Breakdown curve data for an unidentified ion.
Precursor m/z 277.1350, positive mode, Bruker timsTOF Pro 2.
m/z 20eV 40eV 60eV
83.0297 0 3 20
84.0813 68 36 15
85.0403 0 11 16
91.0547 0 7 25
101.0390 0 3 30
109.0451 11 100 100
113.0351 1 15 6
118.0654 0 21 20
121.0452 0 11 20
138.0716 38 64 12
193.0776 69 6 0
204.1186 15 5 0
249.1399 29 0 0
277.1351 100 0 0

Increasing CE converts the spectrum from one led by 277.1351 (C15H18FN2O2+) to one led by 109.0451 (C7H6F+).
{"adduct": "[M+H]+", "fragments": "249.1399 C14H18FN2O+, 204.1186 C13H15FN+, 193.0776 C10H10FN2O+, 138.0716 C8H9FN+, 121.0452 C8H6F+, 118.0654 C8H8N+, 113.0351 C4H5N2O2+, 109.0451 C7H6F+", "formula": "C15H17FN2O2", "smiles": "C=CCCC1NC(=O)C(Cc2cccc(F)c2)NC1=O"}
